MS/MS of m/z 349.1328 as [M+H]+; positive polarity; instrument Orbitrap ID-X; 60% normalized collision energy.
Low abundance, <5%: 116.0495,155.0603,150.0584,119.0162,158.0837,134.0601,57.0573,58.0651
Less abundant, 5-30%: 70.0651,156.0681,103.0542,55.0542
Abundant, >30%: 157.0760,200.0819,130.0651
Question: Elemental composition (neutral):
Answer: C16H20N4O3S
Question: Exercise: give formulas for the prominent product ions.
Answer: 200.0819 C11H10N3O+; 157.0760 C10H9N2+; 70.0651 C4H8N+
Question: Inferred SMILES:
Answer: CN(C(=O)NCc1ccccc1-n1ccnc1)C1CCS(=O)(=O)C1
